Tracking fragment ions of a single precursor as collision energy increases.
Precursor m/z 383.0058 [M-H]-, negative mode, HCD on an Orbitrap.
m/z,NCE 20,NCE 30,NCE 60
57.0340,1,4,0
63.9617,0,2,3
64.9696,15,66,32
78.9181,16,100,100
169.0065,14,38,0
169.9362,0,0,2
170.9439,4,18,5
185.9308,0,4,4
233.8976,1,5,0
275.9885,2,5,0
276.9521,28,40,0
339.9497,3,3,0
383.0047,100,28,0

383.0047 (C15H16BrN2O3S-) is most intense at low collision energy but is overtaken by 78.9181 (Br-) at high collision energy.
FRAGMENTS	170.9439 C6H4BrO-, 169.0065 C6H5N2O2S-, 78.9181 Br-, 64.9696 HO2S-
FORMULA	C15H17BrN2O3S
SMILES	CCCOc1cc(S(=O)(=O)NCc2ccncc2)ccc1Br
